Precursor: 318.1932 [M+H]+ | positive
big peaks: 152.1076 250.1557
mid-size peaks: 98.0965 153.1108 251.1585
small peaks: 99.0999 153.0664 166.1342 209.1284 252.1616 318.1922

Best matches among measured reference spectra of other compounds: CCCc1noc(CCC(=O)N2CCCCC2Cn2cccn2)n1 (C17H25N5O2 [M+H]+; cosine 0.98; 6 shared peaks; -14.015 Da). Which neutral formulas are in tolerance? C16H23N5O2 (+2.4 ppm), C14H28N3O3P (-2.9 ppm), C10H25F2N5O4 (-4.8 ppm), C11H21F2N9 (-9.1 ppm), C13H24F5N3 (-9.8 ppm); 15 CHNOPSFCl formulas within 10 ppm. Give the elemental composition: C16H23N5O2. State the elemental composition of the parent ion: C16H24N5O2+. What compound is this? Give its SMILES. Cc1noc(CCCC(=O)N2CCCCC2Cn2cccn2)n1. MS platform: Bruker timsTOF Pro 2. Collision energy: stepped 20/40/60 eV. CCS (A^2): 168.0.
